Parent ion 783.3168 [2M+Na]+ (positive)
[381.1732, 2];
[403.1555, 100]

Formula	C21H21FN4O2
Instrument	Bruker timsTOF Pro 2
Collision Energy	20 eV
Ccs	290.8
